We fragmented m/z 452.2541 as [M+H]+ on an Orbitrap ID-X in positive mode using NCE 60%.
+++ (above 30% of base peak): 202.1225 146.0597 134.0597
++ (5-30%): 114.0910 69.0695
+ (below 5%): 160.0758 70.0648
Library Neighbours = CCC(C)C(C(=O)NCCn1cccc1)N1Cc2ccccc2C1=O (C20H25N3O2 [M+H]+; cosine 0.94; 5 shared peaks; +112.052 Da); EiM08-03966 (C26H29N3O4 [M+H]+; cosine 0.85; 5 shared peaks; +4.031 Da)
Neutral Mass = 451.2471
Formula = C26H33N3O4
Precursor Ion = C26H34N3O4+
Smiles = CCC(C)C(C(=O)Nc1cccc(OCCN2CCOCC2)c1)N1Cc2ccccc2C1=O
